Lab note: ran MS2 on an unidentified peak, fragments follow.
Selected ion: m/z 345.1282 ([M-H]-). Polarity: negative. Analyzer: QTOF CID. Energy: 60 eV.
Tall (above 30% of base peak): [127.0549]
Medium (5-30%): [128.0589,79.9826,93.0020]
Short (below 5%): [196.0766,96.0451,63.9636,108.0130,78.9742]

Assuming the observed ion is [M-H]-, M is 345.1282 + 1.0073 = 346.1355 Da.
Against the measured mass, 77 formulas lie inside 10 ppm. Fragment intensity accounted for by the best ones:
C10H24ClFN6O2S +0.2 ppm, 100%
C9H24FN6O3PS +0.7 ppm, 99%
C18H22N2O3S +1.0 ppm, 100%
C12H23N6O2PS +4.0 ppm, 100%
Candidate C18H22N2O3S preferred (+1.0 ppm, RDBE 9); candidates such as C12H23N6O2PS achieve the same coverage only with more heteroatom kinds.
Candidate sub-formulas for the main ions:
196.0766 C13H10NO-, loss of C5H11NO2S
93.0020 C2H5O2S-, loss of C16H16N2O
79.9826 H2NO2S-, loss of C18H19NO
Output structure CCS(=O)(=O)N1CCC(NC(=O)c2cccc3ccccc23)CC1, formula C18H22N2O3S.
